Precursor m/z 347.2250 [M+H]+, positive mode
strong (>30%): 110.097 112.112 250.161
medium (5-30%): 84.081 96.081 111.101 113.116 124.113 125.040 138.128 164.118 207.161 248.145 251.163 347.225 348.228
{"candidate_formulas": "C21H31ClN2 (+0.4 ppm), C19H27FN4O (+2.4 ppm), C9H28F2N10S (-2.9 ppm), C13H29F3N4O3 (-4.2 ppm); 22 CHNOPSFCl formulas within 10 ppm", "formula": "C19H27FN4O", "precursor_ion": "C19H28FN4O+", "fragments": "250.161 C15H21FNO+, 207.161 C11H19N4+, 138.128 C9H16N+, 112.112 C7H14N+, 110.097 C7H12N+", "groups": "tertiary amine; benzene ring; piperidine; aryl fluoride", "smiles": "Cc1nc(C)n(CC2CCCN(CCCOc3ccc(F)cc3)C2)n1", "name": "3-[(3,5-dimethyl-1H-1,2,4-triazol-1-yl)methyl]-1-[3-(4-fluorophenoxy)propyl]piperidine", "instrument": "Bruker timsTOF Pro 2", "collision_energy": "40 eV", "ccs": "183.2"}
